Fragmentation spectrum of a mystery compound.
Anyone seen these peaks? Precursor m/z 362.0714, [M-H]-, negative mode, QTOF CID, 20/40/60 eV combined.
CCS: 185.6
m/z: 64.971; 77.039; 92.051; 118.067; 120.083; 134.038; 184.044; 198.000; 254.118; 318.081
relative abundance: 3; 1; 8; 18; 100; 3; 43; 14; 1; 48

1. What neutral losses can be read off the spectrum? CO2 (carbon dioxide) to 318.081
2. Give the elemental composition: C17H17NO6S
3. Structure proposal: CCN(c1ccccc1)S(=O)(=O)c1cc2c(c(C(=O)O)c1)OCCO2
